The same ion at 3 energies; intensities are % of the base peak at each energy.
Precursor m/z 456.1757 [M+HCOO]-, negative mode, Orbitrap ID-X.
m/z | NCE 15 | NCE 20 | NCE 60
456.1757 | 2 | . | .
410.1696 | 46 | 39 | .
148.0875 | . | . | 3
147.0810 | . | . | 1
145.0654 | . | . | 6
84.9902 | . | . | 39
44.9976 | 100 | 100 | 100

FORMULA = C20H24F3N3O3
SMILES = FC(F)(F)Oc1cccc(C2(NC(=O)CCc3cnn(C)c3C)CCOCC2)c1
